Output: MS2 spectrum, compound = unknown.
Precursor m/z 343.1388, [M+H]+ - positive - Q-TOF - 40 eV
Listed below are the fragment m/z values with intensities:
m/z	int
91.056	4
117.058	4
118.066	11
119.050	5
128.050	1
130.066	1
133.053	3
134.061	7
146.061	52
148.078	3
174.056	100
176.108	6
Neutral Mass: 342.1304
Precursor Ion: C15H18F3N4O2+
Formula: C15H17F3N4O2
Rdbe: 8
Groups: amide, benzene ring, trifluoromethyl
Smiles: Cc1c(C(=O)NCC(F)(F)F)nnn1-c1ccc(OC(C)C)cc1
